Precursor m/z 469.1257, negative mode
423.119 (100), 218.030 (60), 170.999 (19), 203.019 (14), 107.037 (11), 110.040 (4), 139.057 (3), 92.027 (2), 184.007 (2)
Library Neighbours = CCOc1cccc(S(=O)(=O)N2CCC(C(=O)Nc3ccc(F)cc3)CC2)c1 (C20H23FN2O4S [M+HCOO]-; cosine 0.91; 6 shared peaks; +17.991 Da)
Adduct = [M+HCOO]-
Formula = C20H22F2N2O4S
Rdbe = 10
Smiles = O=C(Nc1ccc(F)cc1)C1CCN(S(=O)(=O)c2ccc(OCCF)cc2)CC1
Instrument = Bruker timsTOF Pro 2
Collision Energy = 20/40/60 eV combined
Ccs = 283.6
